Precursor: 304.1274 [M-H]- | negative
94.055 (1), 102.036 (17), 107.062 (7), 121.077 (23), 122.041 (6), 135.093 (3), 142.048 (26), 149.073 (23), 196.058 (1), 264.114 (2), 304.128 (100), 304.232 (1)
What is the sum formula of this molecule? C16H17F2N3O. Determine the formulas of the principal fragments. 149.073 C8H9N2O-; 142.048 C7H6F2N-; 135.093 C8H11N2-; 122.041 C7H5FN-; 121.077 C7H9N2-. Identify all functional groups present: amide, benzene ring, imidazole. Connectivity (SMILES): Cc1ncc2n1CC(C(=O)Nc1cccc(C(F)F)c1)CC2. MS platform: Bruker timsTOF Pro 2. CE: stepped 20/40/60 eV. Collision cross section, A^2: 175.1.
